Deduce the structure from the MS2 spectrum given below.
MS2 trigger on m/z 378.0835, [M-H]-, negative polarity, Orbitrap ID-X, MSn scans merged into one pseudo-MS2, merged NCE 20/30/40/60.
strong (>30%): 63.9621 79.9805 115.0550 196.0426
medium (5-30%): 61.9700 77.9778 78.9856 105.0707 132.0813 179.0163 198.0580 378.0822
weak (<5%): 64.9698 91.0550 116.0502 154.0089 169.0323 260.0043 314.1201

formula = C18H21NO4S2
smiles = Cc1ccc(CCS(=O)(=O)NC2CS(=O)(=O)Cc3ccccc32)cc1
